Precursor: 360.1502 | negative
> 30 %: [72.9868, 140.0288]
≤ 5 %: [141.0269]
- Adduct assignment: [M-H]-
- Possible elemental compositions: C17H23N5O2S (+0.6 ppm), C13H28FNO7S (+1.2 ppm), C22H20FN3O (-4.3 ppm); 66 CHNOPSFCl formulas within 10 ppm
- What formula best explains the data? C17H23N5O2S
- Annotated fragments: 140.0288 C5H6N3S-
- Suggested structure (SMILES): COc1ccc(C(CNC(=O)Nc2nnc(C3CC3)s2)N(C)C)cc1
- Instrument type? Bruker timsTOF Pro 2
- Which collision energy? 40 eV
- Collision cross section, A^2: 196.5
